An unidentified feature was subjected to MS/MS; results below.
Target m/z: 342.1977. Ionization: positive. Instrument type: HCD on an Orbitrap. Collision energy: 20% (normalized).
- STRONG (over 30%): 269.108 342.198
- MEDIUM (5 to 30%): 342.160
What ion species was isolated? [M+H]+
Which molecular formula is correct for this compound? C20H24FN3O
Write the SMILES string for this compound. CCN(CC)CCN1C(=O)c2ccccc2NC1c1cccc(F)c1
